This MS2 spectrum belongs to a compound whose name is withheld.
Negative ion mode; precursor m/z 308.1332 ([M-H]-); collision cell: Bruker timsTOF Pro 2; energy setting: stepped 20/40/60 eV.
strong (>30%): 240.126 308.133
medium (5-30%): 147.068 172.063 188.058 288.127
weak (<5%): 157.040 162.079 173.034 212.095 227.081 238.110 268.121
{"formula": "C14H17F2N5O", "groups": "amide; imidazole; pyrazole", "smiles": "Cn1ccnc1-c1cc(NC(=O)C2(C(F)F)CCCC2)[nH]n1", "name": "1-(difluoromethyl)-N-[3-(1-methyl-1H-imidazol-2-yl)-1H-pyrazol-5-yl]cyclopentane-1-carboxamide"}
